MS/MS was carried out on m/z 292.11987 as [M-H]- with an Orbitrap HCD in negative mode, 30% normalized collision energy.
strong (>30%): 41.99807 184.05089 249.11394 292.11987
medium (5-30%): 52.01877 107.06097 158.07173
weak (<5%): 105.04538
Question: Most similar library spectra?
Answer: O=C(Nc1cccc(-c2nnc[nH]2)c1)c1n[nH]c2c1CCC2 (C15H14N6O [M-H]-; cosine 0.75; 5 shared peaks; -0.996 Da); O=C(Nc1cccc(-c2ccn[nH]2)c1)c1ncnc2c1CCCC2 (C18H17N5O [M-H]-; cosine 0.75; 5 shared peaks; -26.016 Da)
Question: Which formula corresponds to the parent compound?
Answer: C16H15N5O
Question: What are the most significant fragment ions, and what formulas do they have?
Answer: 184.05089 C10H6N3O-; 107.06097 C6H7N2-; 41.99807 CNO-
Question: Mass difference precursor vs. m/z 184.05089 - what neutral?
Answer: C6H8N2
Question: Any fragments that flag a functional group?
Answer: 41.99807 = cyanate
Question: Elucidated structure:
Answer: c1cc(-c2cccc(NC(=O)c3n[nH]c4c3CCC4)c2)[nH]n1
